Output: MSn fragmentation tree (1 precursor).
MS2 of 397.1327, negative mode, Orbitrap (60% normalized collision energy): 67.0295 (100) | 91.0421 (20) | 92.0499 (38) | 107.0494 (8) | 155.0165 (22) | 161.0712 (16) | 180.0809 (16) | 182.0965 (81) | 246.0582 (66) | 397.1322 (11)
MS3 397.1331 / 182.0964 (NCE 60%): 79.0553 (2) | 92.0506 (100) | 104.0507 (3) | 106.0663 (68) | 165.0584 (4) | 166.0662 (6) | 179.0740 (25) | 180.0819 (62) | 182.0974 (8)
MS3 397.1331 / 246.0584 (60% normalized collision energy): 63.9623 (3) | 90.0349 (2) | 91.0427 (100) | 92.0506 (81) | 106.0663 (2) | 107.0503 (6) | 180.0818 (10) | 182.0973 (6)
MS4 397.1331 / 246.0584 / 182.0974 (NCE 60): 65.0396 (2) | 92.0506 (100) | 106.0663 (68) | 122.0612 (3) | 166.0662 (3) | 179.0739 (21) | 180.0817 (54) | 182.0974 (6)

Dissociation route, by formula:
C20H21N4O3S-, minus C7H9N3O gives C13H12NO2S-
Q: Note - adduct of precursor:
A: [M-H]-
Q: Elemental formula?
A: C20H22N4O3S
Q: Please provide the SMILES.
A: Cc1ccc(S(=O)(=O)Nc2ccccc2C(=O)NCCCn2ccnc2)cc1
